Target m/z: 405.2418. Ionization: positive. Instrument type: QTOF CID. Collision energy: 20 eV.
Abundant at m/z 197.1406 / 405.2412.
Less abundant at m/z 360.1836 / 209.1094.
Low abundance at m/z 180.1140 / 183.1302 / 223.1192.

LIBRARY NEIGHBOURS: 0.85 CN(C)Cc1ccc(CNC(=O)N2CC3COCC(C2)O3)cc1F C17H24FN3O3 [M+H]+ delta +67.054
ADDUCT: [M+H]+
FORMULA: C20H29FN6O2
NEUTRAL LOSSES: C2H7N (dimethylamine or ethylamine) to 360.1836
SMILES: C1CCc2nn(CCCNC(=O)NCC(c3cccc(F)c3)N(C)C)c(=O)n2C1
